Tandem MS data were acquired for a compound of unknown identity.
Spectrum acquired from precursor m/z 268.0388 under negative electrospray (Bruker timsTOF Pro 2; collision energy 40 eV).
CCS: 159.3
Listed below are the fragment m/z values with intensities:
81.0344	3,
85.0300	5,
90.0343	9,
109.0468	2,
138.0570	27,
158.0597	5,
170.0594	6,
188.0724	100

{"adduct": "[M-H]-", "fragments": "188.0724 C11H10NO2-, 170.0594 C11H8NO-, 158.0597 C10H8NO-, 138.0570 C7H8NO2-, 90.0343 C6H4N-", "formula": "C12H12ClNO4", "rdbe": "7", "groups": "carboxylic acid; amide; benzene ring; aryl chloride", "name": "2-chloro-5-(oxolane-3-amido)benzoic acid", "smiles": "O=C(O)c1cc(NC(=O)C2CCOC2)ccc1Cl"}
